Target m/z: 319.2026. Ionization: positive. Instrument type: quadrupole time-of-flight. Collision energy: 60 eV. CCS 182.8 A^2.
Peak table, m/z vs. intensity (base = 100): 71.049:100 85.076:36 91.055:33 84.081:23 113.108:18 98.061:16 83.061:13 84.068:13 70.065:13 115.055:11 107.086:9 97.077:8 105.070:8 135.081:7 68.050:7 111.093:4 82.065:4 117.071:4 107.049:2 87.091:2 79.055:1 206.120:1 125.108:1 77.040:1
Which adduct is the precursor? [M+H]+. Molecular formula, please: C18H26N2O3. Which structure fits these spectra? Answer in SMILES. Cc1ccc(OCCN2CCN(C(=O)C3CCCO3)CC2)cc1.
